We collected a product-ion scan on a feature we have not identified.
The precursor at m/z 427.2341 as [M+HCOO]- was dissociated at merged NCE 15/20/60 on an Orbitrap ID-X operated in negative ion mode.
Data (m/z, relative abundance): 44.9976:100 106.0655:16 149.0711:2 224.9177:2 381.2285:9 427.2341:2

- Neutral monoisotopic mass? 382.2369
- Losses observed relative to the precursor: CH2O2 (formic acid from the adduct) to 381.2285
- Candidate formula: C22H30N4O2
- Inferred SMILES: COc1ccc(C(CNC(=O)Nc2cccc(C)c2)N2CCN(C)CC2)cc1
